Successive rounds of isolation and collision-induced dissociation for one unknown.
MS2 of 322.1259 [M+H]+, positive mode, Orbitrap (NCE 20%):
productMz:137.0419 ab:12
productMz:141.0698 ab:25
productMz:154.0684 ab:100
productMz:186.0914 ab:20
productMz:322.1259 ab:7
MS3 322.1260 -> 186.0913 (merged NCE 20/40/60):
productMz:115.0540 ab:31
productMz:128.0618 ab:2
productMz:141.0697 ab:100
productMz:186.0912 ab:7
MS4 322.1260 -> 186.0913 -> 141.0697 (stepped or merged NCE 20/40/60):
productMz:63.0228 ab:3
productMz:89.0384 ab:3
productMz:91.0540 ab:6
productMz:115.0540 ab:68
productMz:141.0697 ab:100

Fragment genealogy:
C20H20NOS+ -(C8H8S)-> C12H12NO+ -(CH3NO)-> C11H9+
Identify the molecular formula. C20H19NOS
SMILES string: O=C(Cc1cccc2ccccc12)NCC1(c2ccsc2)CC1
